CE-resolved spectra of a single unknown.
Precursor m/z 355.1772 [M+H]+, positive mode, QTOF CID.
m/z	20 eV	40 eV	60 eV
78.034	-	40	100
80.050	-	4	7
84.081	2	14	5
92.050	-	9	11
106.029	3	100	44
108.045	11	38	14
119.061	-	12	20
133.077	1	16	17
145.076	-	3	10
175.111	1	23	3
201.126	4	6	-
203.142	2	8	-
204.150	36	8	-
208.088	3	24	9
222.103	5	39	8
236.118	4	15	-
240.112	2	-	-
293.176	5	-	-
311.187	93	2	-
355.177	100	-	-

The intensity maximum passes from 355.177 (C19H23N4O3+) at low energy to 78.034 (C5H4N+) at high energy.
What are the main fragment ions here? 311.187 C18H23N4O+, 236.118 C15H14N3+, 222.103 C14H12N3+, 208.088 C13H10N3+, 204.150 C12H18N3+, 145.076 C9H9N2+, 133.077 C8H9N2+, 119.061 C7H7N2+
Molecular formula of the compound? C19H22N4O3
Candidate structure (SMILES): CCN1CCN(c2ccccc2NC(=O)c2ccc(C(=O)O)nc2)CC1
What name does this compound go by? 5-{[2-(4-ethylpiperazin-1-yl)phenyl]carbamoyl}pyridine-2-carboxylic acid
